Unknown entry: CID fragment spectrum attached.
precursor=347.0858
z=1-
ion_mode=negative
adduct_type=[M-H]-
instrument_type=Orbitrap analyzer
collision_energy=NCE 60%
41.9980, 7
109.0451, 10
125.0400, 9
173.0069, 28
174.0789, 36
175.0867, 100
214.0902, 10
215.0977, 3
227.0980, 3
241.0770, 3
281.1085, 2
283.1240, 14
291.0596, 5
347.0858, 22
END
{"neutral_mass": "348.0944", "precursor_ion": "C17H16FN2O3S-", "diagnostic_ions": "41.9980 = cyanate", "formula": "C17H17FN2O3S", "rdbe": "10", "groups": "lactam, aniline nitrogen, sulfonamide, benzene ring, aryl fluoride", "smiles": "Cc1cc(S(=O)(=O)Nc2ccc(N3CCCC3=O)cc2)ccc1F"}
